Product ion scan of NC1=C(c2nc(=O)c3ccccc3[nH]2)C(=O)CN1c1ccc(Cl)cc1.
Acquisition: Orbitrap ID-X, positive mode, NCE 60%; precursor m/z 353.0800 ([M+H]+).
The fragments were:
[65.038,5], [68.013,2], [92.049,29], [120.044,100], [140.026,43], [171.055,4], [173.071,3], [186.066,2], [189.065,4], [198.066,7]
